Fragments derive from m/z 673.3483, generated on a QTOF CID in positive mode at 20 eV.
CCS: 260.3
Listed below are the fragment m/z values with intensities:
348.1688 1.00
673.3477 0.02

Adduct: [2M+Na]+
Neutral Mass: 325.1790
Formula: C19H23N3O2
